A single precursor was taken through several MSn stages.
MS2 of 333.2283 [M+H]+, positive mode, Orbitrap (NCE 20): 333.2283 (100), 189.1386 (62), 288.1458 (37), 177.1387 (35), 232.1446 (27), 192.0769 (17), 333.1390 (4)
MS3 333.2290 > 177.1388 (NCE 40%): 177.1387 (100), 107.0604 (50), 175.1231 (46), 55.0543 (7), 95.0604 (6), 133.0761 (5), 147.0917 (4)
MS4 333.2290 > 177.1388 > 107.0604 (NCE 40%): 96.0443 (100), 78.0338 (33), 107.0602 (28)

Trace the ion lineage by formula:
C18H29N4O2+ -(C7H12N2O2)-> C11H17N2+ -(C5H10)-> C6H7N2+
Chemical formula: C18H28N4O2
Give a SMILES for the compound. CC1CCN(c2ccc(CNC(=O)N3CCC(O)CC3)cn2)CC1
